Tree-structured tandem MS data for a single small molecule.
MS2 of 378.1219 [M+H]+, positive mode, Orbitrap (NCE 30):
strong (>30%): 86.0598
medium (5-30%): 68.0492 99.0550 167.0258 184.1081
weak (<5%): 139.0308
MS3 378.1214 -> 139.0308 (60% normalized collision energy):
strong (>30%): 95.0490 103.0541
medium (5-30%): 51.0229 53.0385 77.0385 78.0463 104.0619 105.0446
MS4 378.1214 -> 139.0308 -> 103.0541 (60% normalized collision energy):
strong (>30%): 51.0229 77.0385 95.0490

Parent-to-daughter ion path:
C18H21ClN3O4+ -(C10H13N3O4)-> C8H8Cl+ -(ClH)-> C8H7+
{"formula": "C18H20ClN3O4", "smiles": "CCc1nnc(C2CC(O)CN2C(=O)C2COc3ccc(Cl)cc3C2)o1"}
